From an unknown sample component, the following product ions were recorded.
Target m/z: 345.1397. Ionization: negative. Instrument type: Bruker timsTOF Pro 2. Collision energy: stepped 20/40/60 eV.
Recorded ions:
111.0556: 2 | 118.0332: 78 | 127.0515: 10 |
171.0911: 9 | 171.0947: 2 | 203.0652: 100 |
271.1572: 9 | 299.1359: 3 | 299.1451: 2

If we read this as [M-H]-, the neutral should be 345.1397 + 1.0073 = 346.1470 Da.
Considering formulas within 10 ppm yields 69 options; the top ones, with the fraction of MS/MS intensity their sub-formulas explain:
C14H23FN4O3S -1.5 ppm, 100%
C17H22N4O2S +1.8 ppm, 100%
C15H27N2O3PS -3.0 ppm, 100%
Explained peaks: C17H22N4O2S ties C14H23FN4O3S. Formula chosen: C17H22N4O2S (+1.8 ppm, RDBE 9).
Sub-formulas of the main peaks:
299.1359 C16H19N4S-, loss of CH2O2
203.0652 C11H11N2S-, loss of C6H10N2O2
127.0515 C5H7N2O2-, loss of C12H14N2S
The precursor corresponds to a C17H22N4O2S species with structure CCNC(=O)CNC(=O)CSc1nccn1-c1ccc(C)cc1C.
